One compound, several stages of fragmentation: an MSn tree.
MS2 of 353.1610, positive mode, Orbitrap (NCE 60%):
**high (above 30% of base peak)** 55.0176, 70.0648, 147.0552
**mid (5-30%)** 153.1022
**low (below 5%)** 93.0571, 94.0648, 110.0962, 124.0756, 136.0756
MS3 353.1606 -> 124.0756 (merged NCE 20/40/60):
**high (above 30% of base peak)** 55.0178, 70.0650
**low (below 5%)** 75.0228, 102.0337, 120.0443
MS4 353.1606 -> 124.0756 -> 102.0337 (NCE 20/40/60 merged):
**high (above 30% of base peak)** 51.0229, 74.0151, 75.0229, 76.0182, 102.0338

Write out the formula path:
C19H21N4O3+ -(C12H11N3O2)-> C7H10NO+ -(H6O)-> C7H4N+
Q: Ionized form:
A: [M+H]+
Q: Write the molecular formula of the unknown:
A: C19H20N4O3
Q: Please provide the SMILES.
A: Cc1cc(C2CCCN2C(=O)CCn2cnc3ccccc3c2=O)no1
